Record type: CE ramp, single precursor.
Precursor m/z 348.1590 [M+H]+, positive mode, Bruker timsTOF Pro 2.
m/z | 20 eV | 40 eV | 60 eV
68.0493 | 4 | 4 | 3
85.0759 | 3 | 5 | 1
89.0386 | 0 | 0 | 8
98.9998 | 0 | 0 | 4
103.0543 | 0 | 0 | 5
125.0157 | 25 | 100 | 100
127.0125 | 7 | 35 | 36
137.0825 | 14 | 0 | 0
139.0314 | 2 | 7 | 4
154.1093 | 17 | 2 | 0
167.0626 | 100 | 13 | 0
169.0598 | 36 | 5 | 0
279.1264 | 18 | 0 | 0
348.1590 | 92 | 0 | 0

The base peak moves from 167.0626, C10H12Cl+, at the lowest energy to 125.0157, C7H6Cl+, at the highest.
Fragment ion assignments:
279.1264 C15H20ClN2O+; 167.0626 C10H12Cl+; 154.1093 C6H12N5+; 137.0825 C6H9N4+; 125.0157 C7H6Cl+
Based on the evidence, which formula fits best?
C17H22ClN5O
Best-matching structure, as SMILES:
NC1CN(C(=O)C(C)(C)Cc2cccc(Cl)c2)CC1n1ccnn1
